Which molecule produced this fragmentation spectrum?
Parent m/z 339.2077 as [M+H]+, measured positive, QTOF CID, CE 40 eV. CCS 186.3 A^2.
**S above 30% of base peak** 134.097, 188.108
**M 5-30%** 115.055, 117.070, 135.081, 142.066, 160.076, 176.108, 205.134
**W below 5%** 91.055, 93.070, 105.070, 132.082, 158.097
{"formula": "C21H26N2O2", "smiles": "CC(CO)(NCCC(=O)N1CCc2ccccc2C1)c1ccccc1"}
